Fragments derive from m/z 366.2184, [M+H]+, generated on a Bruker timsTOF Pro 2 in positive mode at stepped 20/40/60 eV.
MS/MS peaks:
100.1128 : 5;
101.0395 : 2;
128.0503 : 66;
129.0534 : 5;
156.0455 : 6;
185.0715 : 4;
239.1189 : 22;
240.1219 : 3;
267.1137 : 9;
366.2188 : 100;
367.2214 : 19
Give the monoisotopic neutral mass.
365.2103
Which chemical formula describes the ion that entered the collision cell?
C22H28N3O2+
Which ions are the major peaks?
267.1137 C16H15N2O2+, 239.1189 C15H15N2O+, 185.0715 C11H9N2O+, 156.0455 C10H6NO+, 128.0503 C9H6N+, 100.1128 C6H14N+
The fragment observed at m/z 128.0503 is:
C9H6N+
Loss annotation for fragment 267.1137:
C6H13N
Identify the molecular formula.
C22H27N3O2
RDBE:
11
Does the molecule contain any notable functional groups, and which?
amide, benzene ring, pyridine, piperidine
Structure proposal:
O=C(c1nccc2ccccc12)N1CCC(C(=O)N2CCCCCC2)CC1
